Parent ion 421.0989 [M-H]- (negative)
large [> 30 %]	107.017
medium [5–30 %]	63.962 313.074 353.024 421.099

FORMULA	C20H23ClN2O4S
FRAGMENTS	313.074 C17H14ClN2O2-; 107.017 C3H7O2S-; 63.962 O2S-
RDBE	10
SMILES	CCCS(=O)(=O)N1CCCc2cc(NC(=O)c3cc(Cl)ccc3OC)ccc21
INSTRUMENT	Orbitrap ID-X
COLLISION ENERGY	NCE 15%
